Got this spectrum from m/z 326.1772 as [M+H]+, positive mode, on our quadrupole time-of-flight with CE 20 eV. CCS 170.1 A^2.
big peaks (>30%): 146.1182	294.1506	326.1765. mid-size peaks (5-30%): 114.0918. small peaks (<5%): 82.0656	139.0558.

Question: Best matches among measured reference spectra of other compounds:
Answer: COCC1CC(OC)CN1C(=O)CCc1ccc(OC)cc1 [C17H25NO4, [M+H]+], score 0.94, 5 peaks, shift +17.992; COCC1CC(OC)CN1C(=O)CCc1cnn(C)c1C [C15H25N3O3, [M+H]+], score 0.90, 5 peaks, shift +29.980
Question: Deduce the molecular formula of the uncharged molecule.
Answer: C17H24FNO4
Question: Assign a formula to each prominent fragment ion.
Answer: 294.1506 C16H21FNO3+; 146.1182 C7H16NO2+; 139.0558 C8H8FO+; 114.0918 C6H12NO+
Question: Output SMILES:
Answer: COCC1CC(OC)CN1C(=O)CCc1ccc(OC)c(F)c1
